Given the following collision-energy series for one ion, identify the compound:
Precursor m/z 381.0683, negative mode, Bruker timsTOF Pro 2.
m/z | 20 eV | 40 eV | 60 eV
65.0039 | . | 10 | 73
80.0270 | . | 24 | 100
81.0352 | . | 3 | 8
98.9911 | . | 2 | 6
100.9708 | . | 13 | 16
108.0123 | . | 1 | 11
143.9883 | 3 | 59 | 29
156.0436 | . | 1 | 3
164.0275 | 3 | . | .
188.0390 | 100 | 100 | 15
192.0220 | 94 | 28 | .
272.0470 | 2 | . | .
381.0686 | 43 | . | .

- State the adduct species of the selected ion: [M-H]-
- What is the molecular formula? C17H19ClN2O4S
- What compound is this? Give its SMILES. o1c(C(=O)NC2CC2c2cccc(Cl)c2)cc(S(=O)(=O)N(C)C)c1C
